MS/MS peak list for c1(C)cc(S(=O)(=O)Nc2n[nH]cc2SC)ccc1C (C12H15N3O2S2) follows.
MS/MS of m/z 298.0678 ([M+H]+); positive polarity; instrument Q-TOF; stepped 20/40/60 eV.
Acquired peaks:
       m/z      Abund Annotation
   77.0391          6      C6H5+
   79.0546          5
  103.0546          4      C8H7+
  105.0704         20      C8H9+
  114.0128         85   C3H4N3S+
  129.0361        100    C6H9OS+
  169.0322          6   C8H9O2S+
  298.0690          3 C12H16N3O2S2+
